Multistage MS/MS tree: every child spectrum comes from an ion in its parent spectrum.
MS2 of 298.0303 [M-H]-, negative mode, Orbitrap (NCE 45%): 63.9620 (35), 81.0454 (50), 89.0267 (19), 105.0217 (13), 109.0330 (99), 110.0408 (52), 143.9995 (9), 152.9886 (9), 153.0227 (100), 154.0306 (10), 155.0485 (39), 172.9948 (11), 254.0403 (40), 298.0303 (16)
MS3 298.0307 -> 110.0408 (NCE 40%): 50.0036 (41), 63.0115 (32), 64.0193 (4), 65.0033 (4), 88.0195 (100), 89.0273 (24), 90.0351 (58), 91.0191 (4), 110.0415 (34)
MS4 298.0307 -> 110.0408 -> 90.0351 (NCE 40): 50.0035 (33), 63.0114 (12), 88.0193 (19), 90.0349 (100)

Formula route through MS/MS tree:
C11H9FN3O4S- -(C5H4N2O4S)-> C6H5FN- -(FH)-> C6H4N-
What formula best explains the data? C11H10FN3O4S
Annotation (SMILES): Cn1cc(S(=O)(=O)Nc2ccc(C(=O)O)cc2F)cn1
